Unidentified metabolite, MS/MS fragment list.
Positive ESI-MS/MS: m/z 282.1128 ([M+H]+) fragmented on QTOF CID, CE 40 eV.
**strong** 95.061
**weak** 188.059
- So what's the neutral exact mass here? 281.1043
- Suggest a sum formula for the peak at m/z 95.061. C5H7N2+
- Identify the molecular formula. C12H16ClN5O
- Degree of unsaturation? 7
- Functional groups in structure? methoxy, pyrazole, pyrimidine, aryl chloride
- What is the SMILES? c1c(CN(CC)c2nc(OC)ncc2Cl)cnn1C
